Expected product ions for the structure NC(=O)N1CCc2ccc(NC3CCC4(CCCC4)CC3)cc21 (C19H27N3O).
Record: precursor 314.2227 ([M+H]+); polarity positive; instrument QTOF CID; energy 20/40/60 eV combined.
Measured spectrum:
Mass;height
79.056;0.02
81.071;0.10
95.086;0.09
116.051;0.04
117.058;0.02
118.066;0.06
133.077;0.07
135.092;0.19
143.061;0.15
161.072;0.36
178.099;1.00
314.223;0.34
